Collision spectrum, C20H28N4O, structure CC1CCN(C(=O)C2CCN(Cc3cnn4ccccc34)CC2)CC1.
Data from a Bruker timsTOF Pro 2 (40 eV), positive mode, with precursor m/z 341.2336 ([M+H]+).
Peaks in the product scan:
104.0502/7 [C7H6N+]|131.0610/100 [C8H7N2+]|137.1082/5 [C8H13N2+]|145.0769/6 [C9H9N2+]|171.0925/4 [C11H11N2+]|187.1237/5 [C12H15N2+]|192.1502/3|214.1344/9 [C13H16N3+]|256.1820/5
Ion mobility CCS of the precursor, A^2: 185.9
